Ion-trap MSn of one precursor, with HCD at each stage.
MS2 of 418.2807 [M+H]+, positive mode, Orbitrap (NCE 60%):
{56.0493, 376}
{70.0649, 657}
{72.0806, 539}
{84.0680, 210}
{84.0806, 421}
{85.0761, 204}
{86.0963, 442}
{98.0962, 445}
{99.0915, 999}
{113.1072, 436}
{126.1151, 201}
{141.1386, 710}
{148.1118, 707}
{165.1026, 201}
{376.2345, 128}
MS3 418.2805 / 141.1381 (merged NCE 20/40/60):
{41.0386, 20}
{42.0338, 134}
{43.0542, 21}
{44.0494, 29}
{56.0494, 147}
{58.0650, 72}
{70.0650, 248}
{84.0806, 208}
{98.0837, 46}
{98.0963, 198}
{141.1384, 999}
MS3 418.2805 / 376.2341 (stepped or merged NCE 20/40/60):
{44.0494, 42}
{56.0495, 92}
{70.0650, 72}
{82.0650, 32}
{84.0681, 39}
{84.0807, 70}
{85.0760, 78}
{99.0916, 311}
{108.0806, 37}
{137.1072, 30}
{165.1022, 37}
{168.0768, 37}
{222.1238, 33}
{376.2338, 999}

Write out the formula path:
C22H36N5O3+, minus C14H19N3O3 gives C8H17N2+
C22H36N5O3+, minus C3H6 gives C19H30N5O3+
Formula: C22H35N5O3
Smiles: C1CC(OCC#CCN2CCN(C(C)C)CC2)CCN1c1cc(=O)n(C)c(=O)n1C
